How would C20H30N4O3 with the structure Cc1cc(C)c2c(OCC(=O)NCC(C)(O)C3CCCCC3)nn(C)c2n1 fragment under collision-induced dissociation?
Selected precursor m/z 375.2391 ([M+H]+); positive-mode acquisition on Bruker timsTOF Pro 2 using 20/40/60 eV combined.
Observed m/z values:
mass/charge;Relative intensity
375.242;100
357.230;6
218.093;9
190.098;14
178.099;68
177.090;6
163.075;20
106.066;3
